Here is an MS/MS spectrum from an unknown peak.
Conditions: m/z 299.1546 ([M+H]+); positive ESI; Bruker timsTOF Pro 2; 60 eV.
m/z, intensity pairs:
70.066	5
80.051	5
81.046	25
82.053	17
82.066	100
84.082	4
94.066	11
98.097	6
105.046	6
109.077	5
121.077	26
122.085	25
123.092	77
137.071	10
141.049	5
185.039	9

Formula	C13H22N4O2S
Smiles	C1CCn2cc(S(=O)(=O)N3CCCC3CNC)nc2C1
